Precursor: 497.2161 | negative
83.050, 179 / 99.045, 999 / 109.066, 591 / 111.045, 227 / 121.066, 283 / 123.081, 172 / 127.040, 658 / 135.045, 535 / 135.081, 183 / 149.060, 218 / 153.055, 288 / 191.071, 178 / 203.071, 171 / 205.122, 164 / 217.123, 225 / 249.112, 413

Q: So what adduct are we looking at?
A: [M-H]-
Q: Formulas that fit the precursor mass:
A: C24H36ClFN4O2S (+0.4 ppm), C19H39ClF3N2O5P (-0.7 ppm), C26H40Cl2N2OS (-0.9 ppm), C25H37ClFN2O3P (+3.9 ppm), C28H34O8 (-4.0 ppm); 138 CHNOPSFCl formulas within 5 ppm
Q: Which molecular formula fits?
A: C28H34O8
Q: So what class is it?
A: Organoheterocyclic compounds > Dihydrofurans
Q: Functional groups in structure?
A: lactone, ketone, alcohol
Q: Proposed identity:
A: Dihydrotrichotetronine
Q: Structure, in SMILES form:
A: CC=CC=CC(O)=C1C(=O)C2(C)C(=O)C(C)(O)C1C(C1(C)OC(=O)C(C)=C1O)C2C(=O)CCC=CC
Q: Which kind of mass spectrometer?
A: Orbitrap ID-X
Q: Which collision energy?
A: NCE 60%
